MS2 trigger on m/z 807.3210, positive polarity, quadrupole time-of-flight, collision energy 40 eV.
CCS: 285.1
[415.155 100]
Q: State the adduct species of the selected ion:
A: [2M+Na]+
Q: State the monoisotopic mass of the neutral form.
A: 392.1649
Q: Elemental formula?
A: C22H21FN4O2
